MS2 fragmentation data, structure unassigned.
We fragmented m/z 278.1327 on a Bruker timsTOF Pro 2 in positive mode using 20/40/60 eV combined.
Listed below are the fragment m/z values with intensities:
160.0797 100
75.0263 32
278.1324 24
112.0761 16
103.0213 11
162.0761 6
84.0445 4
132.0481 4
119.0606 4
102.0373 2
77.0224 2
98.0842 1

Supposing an [M+H]+ ion, M works out to 278.1327 - 1.0073 = 277.1254 Da.
Candidates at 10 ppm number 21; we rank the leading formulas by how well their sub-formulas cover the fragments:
C14H19N3OS +1.9 ppm, 96%
C11H20FN3O2S -2.2 ppm, 94%
C12H24NO2PS -4.0 ppm, 93%
Tied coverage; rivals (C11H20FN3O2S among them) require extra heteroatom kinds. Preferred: C14H19N3OS, +1.9 ppm, RDBE 7.
Fragment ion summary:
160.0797 C7H14NOS+, loss of C7H6N2
132.0481 C5H10NOS+, loss of C9H10N2
119.0606 C7H7N2+, loss of C7H13NOS
112.0761 C6H10NO+, loss of C8H10N2S
103.0213 C4H7OS+, loss of C10H13N3
84.0445 C4H6NO+, loss of C10H14N2S
75.0263 C3H7S+, loss of C11H13N3O
These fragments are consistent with N-[3-(1H-1,3-benzodiazol-1-yl)propyl]-3-(methylsulfanyl)propanamide, C14H19N3OS (CSCCC(=O)NCCCn1cnc2ccccc21).
